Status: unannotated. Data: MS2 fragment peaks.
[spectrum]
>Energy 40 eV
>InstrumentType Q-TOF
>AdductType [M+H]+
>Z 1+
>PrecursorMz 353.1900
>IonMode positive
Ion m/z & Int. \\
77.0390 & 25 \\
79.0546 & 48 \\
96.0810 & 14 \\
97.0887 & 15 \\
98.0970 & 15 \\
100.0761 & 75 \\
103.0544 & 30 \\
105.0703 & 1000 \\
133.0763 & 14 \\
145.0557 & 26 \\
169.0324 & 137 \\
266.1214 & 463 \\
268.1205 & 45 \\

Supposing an [M+H]+ ion, M works out to 353.1900 - 1.0073 = 352.1827 Da.
Of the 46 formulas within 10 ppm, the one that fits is C18H28N2O3S (+1.9 ppm, RDBE 6).
How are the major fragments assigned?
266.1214 C14H20NO2S+, loss of morpholine (C4H9NO)
169.0324 C8H9O2S+, loss of C10H20N2O
105.0703 C8H9+, loss of C10H20N2O3S
103.0544 C8H7+, loss of C10H22N2O3S
100.0761 C5H10NO+, loss of C13H19NO2S; methylene-morpholinium
79.0546 C6H7+, loss of C12H22N2O3S
Bond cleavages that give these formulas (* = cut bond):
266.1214 *CC1CCN(S(=O)(=O)c2cc(C)ccc2C)CC1
169.0324 *S(=O)(=O)c1cc(C)ccc1C
105.0703 *c1cc(C)ccc1C
103.0544 *c1cc(C)ccc1C
Structure: Cc1ccc(C)c(S(=O)(=O)N2CCC(CN3CCOCC3)CC2)c1 (C18H28N2O3S).
